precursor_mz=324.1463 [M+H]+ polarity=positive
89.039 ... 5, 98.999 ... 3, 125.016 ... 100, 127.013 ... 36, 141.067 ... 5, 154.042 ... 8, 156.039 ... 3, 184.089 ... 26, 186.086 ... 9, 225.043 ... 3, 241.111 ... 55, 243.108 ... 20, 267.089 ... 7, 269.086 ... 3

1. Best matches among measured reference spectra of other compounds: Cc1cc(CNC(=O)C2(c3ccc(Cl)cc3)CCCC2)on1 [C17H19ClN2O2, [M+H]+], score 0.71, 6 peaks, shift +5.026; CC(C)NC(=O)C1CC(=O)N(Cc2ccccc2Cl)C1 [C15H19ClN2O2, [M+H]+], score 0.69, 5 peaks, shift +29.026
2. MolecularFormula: C16H22ClN3O2
3. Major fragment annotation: 267.089 C13H16ClN2O2+; 241.111 C12H18ClN2O+; 184.089 C10H15ClN+; 154.042 C8H9ClN+; 141.067 C6H9N2O2+; 125.016 C7H6Cl+; 89.039 C7H5+
4. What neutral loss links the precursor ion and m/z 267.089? C3H7N
5. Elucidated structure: CC(C)N(Cc1cccc(Cl)c1)C(=O)CNC(=O)NC1CC1
6. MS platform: Bruker timsTOF Pro 2
7. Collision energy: stepped 20/40/60 eV
8. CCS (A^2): 174.8
